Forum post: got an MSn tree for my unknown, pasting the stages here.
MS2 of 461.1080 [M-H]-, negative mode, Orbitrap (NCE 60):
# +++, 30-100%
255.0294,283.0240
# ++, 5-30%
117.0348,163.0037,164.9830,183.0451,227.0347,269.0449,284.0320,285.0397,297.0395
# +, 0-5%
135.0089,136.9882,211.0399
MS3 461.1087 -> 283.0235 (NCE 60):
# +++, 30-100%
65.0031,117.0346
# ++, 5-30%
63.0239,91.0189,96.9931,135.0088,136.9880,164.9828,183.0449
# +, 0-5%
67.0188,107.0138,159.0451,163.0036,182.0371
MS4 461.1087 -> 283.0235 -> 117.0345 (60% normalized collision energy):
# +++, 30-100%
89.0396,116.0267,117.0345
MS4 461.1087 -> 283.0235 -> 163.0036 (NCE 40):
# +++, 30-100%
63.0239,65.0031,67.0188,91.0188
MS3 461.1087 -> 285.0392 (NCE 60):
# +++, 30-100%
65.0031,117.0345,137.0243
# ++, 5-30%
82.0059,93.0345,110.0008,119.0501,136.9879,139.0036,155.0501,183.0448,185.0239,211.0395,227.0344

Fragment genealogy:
C22H21O11- -(C7H14O5)-> C15H7O6-
C22H21O11- -(C7H12O5)-> C15H9O6-
Based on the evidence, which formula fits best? C22H22O11. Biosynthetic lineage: Shikimates and Phenylpropanoids > Flavonoids > Flavones. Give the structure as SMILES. COc1c(OC2OC(CO)C(O)C(O)C2O)cc2oc(-c3ccc(O)cc3)cc(=O)c2c1O. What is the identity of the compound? Homoplantaginin. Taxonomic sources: Salvia rosmarinus, Scutellaria albida, Salvia officinalis and others.
